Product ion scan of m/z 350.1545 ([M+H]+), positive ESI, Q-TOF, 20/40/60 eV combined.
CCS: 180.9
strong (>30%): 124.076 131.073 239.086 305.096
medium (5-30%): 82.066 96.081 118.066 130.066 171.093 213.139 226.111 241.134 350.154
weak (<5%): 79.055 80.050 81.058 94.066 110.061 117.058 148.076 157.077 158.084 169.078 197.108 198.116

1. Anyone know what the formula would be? C17H23N3O3S
2. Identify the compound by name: N,N-dimethyl-1-{[5-(propan-2-yl)-1,3-oxazol-2-yl]methyl}-2,3-dihydro-1H-indole-6-sulfonamide
3. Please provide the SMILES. CC(C)c1cnc(CN2CCc3ccc(S(=O)(=O)N(C)C)cc32)o1
